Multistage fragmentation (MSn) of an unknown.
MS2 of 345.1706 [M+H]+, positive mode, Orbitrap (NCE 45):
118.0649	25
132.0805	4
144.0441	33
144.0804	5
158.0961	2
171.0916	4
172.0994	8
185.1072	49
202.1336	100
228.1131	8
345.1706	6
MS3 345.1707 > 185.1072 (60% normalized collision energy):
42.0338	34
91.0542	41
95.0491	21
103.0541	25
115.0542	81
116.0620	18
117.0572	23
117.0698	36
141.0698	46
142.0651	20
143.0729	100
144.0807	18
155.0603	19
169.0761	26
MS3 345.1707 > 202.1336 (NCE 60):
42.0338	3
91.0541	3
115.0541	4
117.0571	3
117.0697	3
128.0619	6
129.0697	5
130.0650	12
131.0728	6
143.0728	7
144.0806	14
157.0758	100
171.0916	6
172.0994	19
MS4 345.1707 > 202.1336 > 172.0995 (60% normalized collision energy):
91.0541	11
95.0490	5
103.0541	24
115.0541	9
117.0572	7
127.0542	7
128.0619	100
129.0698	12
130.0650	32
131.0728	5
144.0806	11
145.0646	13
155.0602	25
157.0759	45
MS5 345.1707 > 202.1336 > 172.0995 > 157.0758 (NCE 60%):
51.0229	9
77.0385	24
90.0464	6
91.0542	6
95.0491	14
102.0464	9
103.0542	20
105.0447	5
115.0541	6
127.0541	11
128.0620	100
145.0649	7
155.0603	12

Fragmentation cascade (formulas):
C21H21N4O+ -(C9H8N2O)-> C12H13N2+
C21H21N4O+ -(C9H5NO)-> C12H16N3+ -(CH4N)-> C11H12N2+ -(CH3)-> C10H9N2+
{"formula": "C21H20N4O", "smiles": "Cn1nccc1-c1ccc(CCNC(=O)c2cc3ccccc3[nH]2)cc1"}
